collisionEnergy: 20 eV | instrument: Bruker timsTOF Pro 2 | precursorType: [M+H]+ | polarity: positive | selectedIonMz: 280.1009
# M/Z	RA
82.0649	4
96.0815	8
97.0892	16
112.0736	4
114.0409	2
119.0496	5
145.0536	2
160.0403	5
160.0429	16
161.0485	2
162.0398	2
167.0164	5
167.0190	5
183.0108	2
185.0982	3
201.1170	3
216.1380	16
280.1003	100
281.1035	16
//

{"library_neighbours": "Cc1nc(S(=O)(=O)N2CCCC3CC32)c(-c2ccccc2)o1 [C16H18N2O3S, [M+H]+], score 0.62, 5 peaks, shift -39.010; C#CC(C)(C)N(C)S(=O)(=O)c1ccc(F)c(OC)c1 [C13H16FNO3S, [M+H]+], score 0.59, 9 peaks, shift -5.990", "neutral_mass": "279.0929", "formula": "C14H17NO3S", "fragments": "167.0164 C8H7O2S+; 160.0429 C6H10NO2S+; 119.0496 C8H7O+; 97.0892 C6H11N+; 96.0815 C6H10N+", "smiles": "C(C)(C)(C#C)N(C)S(=O)(=O)c1ccc2c(c1)CCO2", "name": "N-methyl-N-(2-methylbut-3-yn-2-yl)-2,3-dihydro-1-benzofuran-5-sulfonamide"}
